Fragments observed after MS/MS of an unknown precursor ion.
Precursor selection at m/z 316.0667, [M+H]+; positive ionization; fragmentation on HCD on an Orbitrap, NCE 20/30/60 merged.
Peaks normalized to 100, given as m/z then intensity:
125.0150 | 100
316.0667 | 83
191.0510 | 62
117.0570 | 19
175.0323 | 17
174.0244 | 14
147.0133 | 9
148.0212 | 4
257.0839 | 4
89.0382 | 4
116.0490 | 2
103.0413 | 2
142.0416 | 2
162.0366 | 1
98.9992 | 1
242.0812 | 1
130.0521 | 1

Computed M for [M+H]+: 316.0667 - 1.0073 = 315.0594
Of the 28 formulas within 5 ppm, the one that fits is C16H14ClN3S (-0.9 ppm, RDBE 11).
Annotated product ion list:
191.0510 C9H9N3S+, loss of C7H6Cl
175.0323 C9H7N2S+, loss of C7H8ClN
174.0244 C9H6N2S+, loss of C7H9ClN
125.0150 C7H6Cl+, loss of C9H9N3S; chlorobenzyl
89.0382 C7H5+, loss of C9H10ClN3S
Solution: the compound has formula C16H14ClN3S and SMILES Nn1cc(-c2ccccc2)nc1SCc1ccccc1Cl.
